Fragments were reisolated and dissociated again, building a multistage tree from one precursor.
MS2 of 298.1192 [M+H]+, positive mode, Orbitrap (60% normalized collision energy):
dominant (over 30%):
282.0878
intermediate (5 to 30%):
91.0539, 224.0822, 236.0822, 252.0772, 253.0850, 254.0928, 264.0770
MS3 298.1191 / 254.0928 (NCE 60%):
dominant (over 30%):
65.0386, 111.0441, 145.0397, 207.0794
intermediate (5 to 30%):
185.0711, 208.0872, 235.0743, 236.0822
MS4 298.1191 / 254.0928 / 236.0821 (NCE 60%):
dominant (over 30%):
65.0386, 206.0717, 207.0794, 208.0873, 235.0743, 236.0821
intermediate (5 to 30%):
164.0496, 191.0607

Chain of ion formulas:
C16H16N3O3+, minus C2H4O gives C14H12N3O2+, minus H2O gives C14H10N3O+
{"formula": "C16H15N3O3", "name": "whi-p180", "smiles": "COc1cc2ncnc(Nc3cccc(O)c3)c2cc1OC"}
